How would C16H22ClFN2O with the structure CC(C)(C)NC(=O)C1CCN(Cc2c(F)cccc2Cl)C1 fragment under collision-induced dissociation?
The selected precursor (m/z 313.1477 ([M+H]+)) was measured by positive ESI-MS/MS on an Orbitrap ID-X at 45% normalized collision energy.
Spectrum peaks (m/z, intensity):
- 57.0696	0.09
- 70.0648	0.08
- 143.0055	1.00
- 212.0636	0.19
- 239.0746	0.07
- 240.0586	0.45
- 257.0851	0.12
- 313.1480	0.08
